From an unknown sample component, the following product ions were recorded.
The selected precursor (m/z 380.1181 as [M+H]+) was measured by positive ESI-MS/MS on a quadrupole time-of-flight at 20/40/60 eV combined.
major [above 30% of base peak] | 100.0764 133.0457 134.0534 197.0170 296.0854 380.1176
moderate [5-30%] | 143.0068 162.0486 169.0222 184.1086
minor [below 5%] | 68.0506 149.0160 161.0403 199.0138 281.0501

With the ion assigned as [M+H]+, the free molecule has mass 380.1181 - 1.0073 = 379.1108.
Elemental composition C18H19ClFN3O3 (+2.4 ppm, RDBE 10), picked from 124 formulas within 10 ppm.
Explaining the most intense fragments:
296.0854 C15H16ClFNO2+, loss of C3H4N2O
197.0170 C10H7ClFO+, loss of C8H13N3O2
134.0534 C9H7F+, loss of C9H13ClN3O3
133.0457 C9H6F+, loss of C9H14ClN3O3
100.0764 C5H10NO+, loss of C13H10ClFN2O2
Product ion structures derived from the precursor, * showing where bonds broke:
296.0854 *C1CC(OC)CN1C(=O)C1CC1c1c(F)cccc1Cl
197.0170 *C(=O)C1CC1c1c(F)cccc1Cl
134.0534 *c1cccc(F)c1C1CC1*
133.0457 *c1cccc(F)c1C1CC1*
The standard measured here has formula C18H19ClFN3O3 and structure COC1CC(c2nnc(C)o2)N(C(=O)C2CC2c2c(F)cccc2Cl)C1.
